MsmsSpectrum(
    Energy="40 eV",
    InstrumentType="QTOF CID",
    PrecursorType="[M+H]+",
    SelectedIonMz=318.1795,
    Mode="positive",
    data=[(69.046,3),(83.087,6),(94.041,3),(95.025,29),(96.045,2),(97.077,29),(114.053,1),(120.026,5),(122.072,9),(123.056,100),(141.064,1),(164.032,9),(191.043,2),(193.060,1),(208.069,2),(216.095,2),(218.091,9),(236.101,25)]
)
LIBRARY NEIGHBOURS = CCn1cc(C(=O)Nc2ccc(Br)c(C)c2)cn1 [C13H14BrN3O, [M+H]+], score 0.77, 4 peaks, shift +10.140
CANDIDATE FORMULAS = C15H22F3N3O (+2.3 ppm), C12H24ClN7O (-2.7 ppm), C13H27N5S2 (+4.5 ppm), C9H25ClFN7O2 (-6.3 ppm), C12H23N5O5 (+7.3 ppm); 23 CHNOPSFCl formulas within 10 ppm
FORMULA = C15H22F3N3O
SMILES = CCn1cc(C(=O)N(CCC(F)(F)F)C2CCCCC2)cn1
NAME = N-cyclohexyl-1-ethyl-N-(3,3,3-trifluoropropyl)-1H-pyrazole-4-carboxamide
